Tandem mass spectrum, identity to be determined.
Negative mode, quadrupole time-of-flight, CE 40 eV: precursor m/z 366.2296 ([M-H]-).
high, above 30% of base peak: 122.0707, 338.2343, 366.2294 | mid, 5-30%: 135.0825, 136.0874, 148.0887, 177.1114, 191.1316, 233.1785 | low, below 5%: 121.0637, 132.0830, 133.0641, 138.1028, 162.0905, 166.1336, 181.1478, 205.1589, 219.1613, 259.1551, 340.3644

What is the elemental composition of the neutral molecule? C21H29N5O. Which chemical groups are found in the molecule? lactam, tertiary amine, benzene ring, piperidine. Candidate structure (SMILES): CCc1nc(C2CCN(C3CCCN(c4ccc(C)cc4)C3=O)CC2)n[nH]1.
